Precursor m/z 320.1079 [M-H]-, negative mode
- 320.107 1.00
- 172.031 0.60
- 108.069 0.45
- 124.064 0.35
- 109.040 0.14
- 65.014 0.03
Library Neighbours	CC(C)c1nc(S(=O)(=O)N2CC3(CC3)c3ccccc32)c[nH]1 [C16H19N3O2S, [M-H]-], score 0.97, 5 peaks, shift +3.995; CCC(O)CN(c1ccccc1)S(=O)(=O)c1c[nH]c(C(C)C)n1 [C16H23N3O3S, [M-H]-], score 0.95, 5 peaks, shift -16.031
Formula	C15H19N3O3S
Precursor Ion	C15H18N3O3S-
Fragments	172.031 C6H8N2O2S-, 108.069 C6H8N2-, 65.014 C3HN2-
Smiles	c1[nH]c(C(C)C)nc1S(=O)(=O)N1CC(C)Oc2ccccc21
Instrument	Bruker timsTOF Pro 2
Collision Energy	20/40/60 eV combined
Ccs	245.7
